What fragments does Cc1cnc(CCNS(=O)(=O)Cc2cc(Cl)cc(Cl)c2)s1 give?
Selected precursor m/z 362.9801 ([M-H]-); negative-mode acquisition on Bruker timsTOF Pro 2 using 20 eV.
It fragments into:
**30-100%** 237.9499 [C7H6Cl2NO2S-] 362.9789 [C13H13Cl2N2O2S2-]
**5-30%** 112.0220 [C5H6NS-] 249.9499 [C8H6Cl2NO2S-]
**0-5%** 158.9782
